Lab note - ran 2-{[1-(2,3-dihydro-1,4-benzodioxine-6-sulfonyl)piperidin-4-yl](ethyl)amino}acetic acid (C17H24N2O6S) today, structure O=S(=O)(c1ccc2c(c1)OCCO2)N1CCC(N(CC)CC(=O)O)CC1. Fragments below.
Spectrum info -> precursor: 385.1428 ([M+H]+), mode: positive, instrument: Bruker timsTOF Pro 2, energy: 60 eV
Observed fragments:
77.0386 5% = C6H5+, 79.0543 3% = C6H7+, 82.0653 3% = C5H8N+, 107.0129 67% = C6H3O2+, 135.0445 100% = C8H7O2+, 151.0394 13%, 163.0506 4%, 199.0070 5% = C8H7O4S+
CCS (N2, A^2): 188.8
